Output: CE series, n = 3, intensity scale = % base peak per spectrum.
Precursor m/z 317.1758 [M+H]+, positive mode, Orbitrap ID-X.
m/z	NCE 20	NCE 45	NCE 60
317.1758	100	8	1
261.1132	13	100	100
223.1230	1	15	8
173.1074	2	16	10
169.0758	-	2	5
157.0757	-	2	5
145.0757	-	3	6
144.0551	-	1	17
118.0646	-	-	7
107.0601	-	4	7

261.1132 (C16H13N4+) becomes the base peak at high energy, while 317.1758 (C20H21N4+) holds that role at low energy.
1. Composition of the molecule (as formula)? C20H20N4
2. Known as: 1-butyl-2-(3-methylphenyl)-1H-imidazo[4,5-b]quinoxaline
3. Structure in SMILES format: CCCCn1c(-c2cccc(C)c2)nc2nc3ccccc3nc21
